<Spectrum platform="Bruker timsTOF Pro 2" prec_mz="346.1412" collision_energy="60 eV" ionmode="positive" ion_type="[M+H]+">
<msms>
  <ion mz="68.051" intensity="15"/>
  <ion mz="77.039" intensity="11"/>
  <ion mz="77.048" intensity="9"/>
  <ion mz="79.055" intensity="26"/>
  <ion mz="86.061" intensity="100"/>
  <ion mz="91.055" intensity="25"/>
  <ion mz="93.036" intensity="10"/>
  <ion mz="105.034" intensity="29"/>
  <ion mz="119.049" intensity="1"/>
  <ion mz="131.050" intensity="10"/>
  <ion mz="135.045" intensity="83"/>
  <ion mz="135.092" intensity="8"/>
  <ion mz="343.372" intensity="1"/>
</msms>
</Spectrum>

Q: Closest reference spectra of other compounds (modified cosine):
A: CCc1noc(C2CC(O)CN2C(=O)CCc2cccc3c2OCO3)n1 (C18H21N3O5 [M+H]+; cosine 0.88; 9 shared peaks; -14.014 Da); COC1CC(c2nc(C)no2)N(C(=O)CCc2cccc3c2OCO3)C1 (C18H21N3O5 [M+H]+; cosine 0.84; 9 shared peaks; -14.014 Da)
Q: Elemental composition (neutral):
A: C17H19N3O5
Q: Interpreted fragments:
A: 135.045 C8H7O2+; 105.034 C7H5O+; 86.061 C4H8NO+
Q: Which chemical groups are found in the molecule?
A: amide, alcohol, benzene ring, pyrrolidine
Q: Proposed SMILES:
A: o1nc(C)nc1C1CC(O)CN1C(=O)CCc1cccc2c1OCO2
